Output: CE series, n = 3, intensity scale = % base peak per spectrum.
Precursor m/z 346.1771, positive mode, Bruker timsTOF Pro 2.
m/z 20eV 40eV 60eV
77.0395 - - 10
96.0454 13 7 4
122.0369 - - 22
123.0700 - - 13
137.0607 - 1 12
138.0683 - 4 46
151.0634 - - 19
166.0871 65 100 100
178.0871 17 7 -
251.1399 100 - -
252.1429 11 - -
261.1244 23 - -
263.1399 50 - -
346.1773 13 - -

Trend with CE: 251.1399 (C13H19N2O3+) dominant early, 166.0871 (C9H12NO2+) dominant late.
- Adduct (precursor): [M+H]+
- Main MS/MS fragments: 263.1399 C14H19N2O3+; 261.1244 C14H17N2O3+; 251.1399 C13H19N2O3+; 178.0871 C10H12NO2+; 166.0871 C9H12NO2+; 151.0634 C8H9NO2+; 137.0607 C8H9O2+; 123.0700 C7H9NO+
- Best-fit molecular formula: C18H23N3O4
- Identify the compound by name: 1-(3,5-dimethoxyphenyl)-3-{methyl[(5-methyl-1,2-oxazol-4-yl)methyl]amino}pyrrolidin-2-one
- SMILES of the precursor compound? c1noc(C)c1CN(C)C1CCN(c2cc(OC)cc(OC)c2)C1=O
